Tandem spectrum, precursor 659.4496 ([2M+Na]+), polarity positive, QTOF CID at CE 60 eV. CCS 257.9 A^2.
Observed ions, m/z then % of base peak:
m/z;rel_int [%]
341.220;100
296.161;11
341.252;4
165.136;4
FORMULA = C19H30N2O2
SMILES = COc1ccccc1C(C)CC(=O)NC1CCCCC1N(C)C
NAME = N-[2-(dimethylamino)cyclohexyl]-3-(2-methoxyphenyl)butanamide
